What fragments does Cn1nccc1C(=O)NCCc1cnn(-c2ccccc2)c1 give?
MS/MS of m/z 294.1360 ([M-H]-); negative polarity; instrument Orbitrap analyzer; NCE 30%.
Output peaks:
high, 30-100%: [41.998; 54.034; 81.045; 124.051; 169.077; 212.082]
mid, 5-30%: [92.050; 185.071]
